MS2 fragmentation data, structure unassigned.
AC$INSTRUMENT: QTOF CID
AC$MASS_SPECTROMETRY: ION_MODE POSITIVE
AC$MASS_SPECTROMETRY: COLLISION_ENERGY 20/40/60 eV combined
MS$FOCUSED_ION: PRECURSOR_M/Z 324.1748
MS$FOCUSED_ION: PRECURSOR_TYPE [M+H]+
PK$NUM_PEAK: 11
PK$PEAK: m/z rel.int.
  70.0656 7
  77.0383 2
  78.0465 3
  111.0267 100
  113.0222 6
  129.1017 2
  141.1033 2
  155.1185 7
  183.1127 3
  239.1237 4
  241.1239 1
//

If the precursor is [M+H]+, then M = 324.1748 - 1.0073 = 323.1675 Da.
10 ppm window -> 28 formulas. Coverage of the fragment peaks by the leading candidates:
C9H25N9S2 +0.3 ppm, 85%
C13H26FN3O3S -1.1 ppm, 98%
C16H25N3O2S +2.4 ppm, 99%
C11H26ClN7S +5.0 ppm, 88%
C9H22FN9OS +7.2 ppm, 93%
Parsimony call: C16H25N3O2S (+2.4 ppm, RDBE 6) beats C13H26FN3O3S, which covers the fragments equally but needs more heteroatom kinds.
Fragment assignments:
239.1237 C12H19N2OS+, loss of C4H7NO
183.1127 C9H15N2O2+, loss of C7H11NS
155.1185 C8H15N2O+, loss of C8H11NOS
111.0267 C6H7S+, loss of C10H19N3O2
70.0656 C4H8N+, loss of C12H18N2O2S; pyrrolinium (proline/pyrrolidine immonium)
Compound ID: (2S)-N2-methyl-N2-[(3-methylthiophen-2-yl)methyl]-N1-(propan-2-yl)pyrrolidine-1,2-dicarboxamide; molecular formula C16H25N3O2S; SMILES C(=O)(C1CCCN1C(=O)NC(C)C)N(C)Cc1sccc1C
